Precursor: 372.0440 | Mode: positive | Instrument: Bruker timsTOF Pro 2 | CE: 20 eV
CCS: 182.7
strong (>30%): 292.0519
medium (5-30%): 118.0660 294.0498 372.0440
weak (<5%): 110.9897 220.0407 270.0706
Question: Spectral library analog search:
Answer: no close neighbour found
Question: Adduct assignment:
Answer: [M+Na]+
Question: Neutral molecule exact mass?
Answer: 349.0555
Question: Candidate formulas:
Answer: C15H15N3O3S2 (-2.0 ppm), C13H6F3N7O2 (+3.6 ppm), C9H15Cl2F2N5O3 (+8.0 ppm), C21H7F4N (+9.5 ppm); 107 CHNOPSFCl formulas within 10 ppm
Question: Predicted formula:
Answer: C15H15N3O3S2
Question: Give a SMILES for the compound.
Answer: CS(=O)(=O)Cc1ccccc1NCc1noc(-c2cccs2)n1
